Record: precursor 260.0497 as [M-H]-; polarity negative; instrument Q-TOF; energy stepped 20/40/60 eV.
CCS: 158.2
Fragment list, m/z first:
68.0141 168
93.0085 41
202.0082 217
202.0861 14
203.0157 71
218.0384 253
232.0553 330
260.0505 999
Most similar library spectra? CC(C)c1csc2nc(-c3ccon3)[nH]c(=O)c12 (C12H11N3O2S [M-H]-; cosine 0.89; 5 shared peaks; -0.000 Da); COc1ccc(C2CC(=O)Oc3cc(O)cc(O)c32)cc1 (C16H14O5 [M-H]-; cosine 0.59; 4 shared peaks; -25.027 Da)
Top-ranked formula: C12H11N3O2S
Looking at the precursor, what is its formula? C12H10N3O2S-
What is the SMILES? CCc1c(C)sc2nc(-c3ccon3)[nH]c(=O)c12
